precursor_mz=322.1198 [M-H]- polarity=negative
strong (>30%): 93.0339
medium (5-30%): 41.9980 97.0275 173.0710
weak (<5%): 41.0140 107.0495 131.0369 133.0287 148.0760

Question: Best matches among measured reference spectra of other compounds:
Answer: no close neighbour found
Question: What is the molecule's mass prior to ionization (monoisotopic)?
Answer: 323.1270
Question: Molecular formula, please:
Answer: C18H17N3O3
Question: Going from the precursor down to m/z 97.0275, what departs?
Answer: C15H13O2
Question: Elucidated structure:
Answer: O=C(CCc1ccccc1)Nc1nnc(COc2ccccc2)o1
Question: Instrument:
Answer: Orbitrap ID-X
Question: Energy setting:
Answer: NCE 60%
